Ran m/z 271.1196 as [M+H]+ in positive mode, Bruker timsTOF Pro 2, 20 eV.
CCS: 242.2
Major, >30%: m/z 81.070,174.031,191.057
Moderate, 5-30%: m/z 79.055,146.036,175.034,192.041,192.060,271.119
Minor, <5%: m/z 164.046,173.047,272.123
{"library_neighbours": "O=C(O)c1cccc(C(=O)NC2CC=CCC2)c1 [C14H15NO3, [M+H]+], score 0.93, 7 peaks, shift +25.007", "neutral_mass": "270.1117", "candidate_formulas": "C11H23FO2S2 (-0.1 ppm), C14H14N4O2 (+2.4 ppm), C8H16F2N4O4 (-6.1 ppm); 21 CHNOPSFCl formulas within 10 ppm", "formula": "C14H14N4O2", "precursor_ion": "C14H15N4O2+", "smiles": "O=C(NC1CC2CC2C1)c1cc2c(=O)[nH]cnc2cn1"}
